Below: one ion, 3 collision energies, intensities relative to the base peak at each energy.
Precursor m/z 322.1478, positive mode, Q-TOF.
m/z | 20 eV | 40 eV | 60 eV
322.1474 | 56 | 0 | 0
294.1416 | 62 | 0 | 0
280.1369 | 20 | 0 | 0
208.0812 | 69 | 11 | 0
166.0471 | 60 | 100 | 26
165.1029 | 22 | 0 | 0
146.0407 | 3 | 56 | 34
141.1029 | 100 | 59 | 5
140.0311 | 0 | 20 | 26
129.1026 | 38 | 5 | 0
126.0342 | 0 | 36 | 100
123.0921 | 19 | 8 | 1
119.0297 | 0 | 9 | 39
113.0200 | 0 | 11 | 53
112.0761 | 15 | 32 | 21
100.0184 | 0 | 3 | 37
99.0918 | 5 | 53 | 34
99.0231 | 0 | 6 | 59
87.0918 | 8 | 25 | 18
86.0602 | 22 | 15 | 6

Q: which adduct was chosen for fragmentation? [M+H]+
Determine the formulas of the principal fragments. 280.1369 C13H16F2N5+, 141.1029 C7H13N2O+, 129.1026 C6H13N2O+, 123.0921 C7H11N2+, 113.0200 C6H3F2+, 112.0761 C6H10NO+, 99.0918 C5H11N2+, 87.0918 C4H11N2+
Assigned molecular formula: C15H17F2N5O
Output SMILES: CC(=O)N1CCN(Cc2cn(-c3cc(F)ccc3F)nn2)CC1
